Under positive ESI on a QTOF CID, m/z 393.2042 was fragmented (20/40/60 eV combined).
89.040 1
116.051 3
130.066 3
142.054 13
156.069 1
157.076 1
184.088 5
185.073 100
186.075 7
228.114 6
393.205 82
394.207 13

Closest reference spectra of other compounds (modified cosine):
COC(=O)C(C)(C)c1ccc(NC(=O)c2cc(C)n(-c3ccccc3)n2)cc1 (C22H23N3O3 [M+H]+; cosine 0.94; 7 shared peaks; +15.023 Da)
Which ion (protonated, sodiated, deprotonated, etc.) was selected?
[M+H]+
Chemical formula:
C21H24N6O2
State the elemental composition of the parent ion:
C21H25N6O2+
For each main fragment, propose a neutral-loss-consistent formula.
228.114 C13H14N3O+, 185.073 C11H9N2O+, 184.088 C11H10N3+, 142.054 C9H6N2+
Enter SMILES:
COc1cc(C)nc(N2CCN(C(=O)c3cc(C)n(-c4ccccc4)n3)CC2)n1
